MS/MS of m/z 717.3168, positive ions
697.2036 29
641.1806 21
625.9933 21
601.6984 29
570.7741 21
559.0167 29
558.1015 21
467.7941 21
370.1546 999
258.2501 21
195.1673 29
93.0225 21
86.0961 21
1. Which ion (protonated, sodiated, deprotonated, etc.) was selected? [2M+Na]+
2. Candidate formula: C18H22FN3O3
3. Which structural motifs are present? amide, methoxy, benzene ring, imidazole, aryl fluoride
4. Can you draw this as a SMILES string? COc1cccc(C(=O)NC(c2nccn2C)C2CCOCC2)c1F
5. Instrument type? Bruker timsTOF Pro 2
6. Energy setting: 20 eV
7. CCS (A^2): 268.5
